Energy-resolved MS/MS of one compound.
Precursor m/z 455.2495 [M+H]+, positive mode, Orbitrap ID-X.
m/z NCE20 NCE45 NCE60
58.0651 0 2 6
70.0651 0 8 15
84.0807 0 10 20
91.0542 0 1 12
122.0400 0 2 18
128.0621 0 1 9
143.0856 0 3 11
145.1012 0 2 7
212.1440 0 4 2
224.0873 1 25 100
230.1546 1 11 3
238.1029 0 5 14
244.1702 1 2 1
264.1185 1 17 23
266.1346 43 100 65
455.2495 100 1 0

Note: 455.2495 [C30H32FN2O+] is the top peak at low CE, replaced by 224.0873 [C15H11FN+] once the energy is high.
1. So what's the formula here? C30H31FN2O
2. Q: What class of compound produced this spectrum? Pyrroles / Substituted pyrroles
3. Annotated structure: c1ccc2c(c1)COC21CCN(CCCCc2cn(-c3ccc(F)cc3)c3ccccc23)CC1
4. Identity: Siramesine
